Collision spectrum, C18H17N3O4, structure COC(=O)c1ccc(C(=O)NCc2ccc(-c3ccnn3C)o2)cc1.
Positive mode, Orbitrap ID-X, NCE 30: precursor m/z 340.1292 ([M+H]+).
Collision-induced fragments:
• 105.0334 3 <C7H5O+>
• 149.0707 6 <C8H9N2O+>
• 161.0708 100 <C9H9N2O+>
• 163.0388 3 <C9H7O3+>
• 280.1081 3 <C16H14N3O2+>
• 308.1028 2 <C17H14N3O3+>
• 326.1132 20 <C17H16N3O4+>
• 340.1284 21 <C18H18N3O4+>
